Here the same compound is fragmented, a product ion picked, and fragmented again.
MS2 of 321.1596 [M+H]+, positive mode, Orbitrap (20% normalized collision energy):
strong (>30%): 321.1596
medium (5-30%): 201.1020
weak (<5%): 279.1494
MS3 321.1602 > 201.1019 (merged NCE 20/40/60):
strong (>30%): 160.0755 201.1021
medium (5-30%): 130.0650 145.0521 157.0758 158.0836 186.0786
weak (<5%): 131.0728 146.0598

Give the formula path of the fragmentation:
C20H21N2O2+ -(C8H8O)-> C12H13N2O+
FORMULA	C20H20N2O2
SMILES	c1(OC)ccc2c(c1)C1=NN(C(C)=O)C(c3ccccc3)C1CC2
